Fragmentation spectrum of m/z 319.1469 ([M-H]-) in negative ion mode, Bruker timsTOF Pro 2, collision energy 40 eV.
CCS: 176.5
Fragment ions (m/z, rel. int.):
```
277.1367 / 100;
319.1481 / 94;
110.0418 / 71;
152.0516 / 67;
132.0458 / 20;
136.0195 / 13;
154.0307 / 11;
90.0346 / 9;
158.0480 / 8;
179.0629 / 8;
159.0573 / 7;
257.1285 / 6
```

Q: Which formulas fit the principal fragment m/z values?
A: 277.1367 C15H18FN2O2-, 152.0516 C8H7FNO-, 132.0458 C8H6NO-, 110.0418 C6H5FN-, 90.0346 C6H4N-
Q: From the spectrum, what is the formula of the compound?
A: C17H21FN2O3
Q: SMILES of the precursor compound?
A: C1CCC2OCCN(C(=O)c3cc(NC(C)=O)ccc3F)C2C1
